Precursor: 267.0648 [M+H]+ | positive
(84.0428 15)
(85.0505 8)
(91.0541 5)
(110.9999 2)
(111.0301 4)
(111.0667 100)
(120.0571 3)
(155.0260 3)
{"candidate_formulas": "C8H11F5O4 (-0.9 ppm), C11H11ClN4O2 (+1.8 ppm), C9H10N6O2S (-4.0 ppm), C14H9F3O2 (+7.7 ppm); 36 CHNOPSFCl formulas within 10 ppm", "formula": "C11H11ClN4O2", "fragments": "155.0260 C8H8ClO+, 111.0667 C4H7N4+, 111.0301 C3H3N4O+, 91.0541 C7H7+, 85.0505 C2H5N4+", "smiles": "[nH]1cnnc1NC(=O)C(C)Oc1ccccc1Cl", "instrument": "Bruker timsTOF Pro 2", "collision_energy": "40 eV", "ccs": "156.2"}
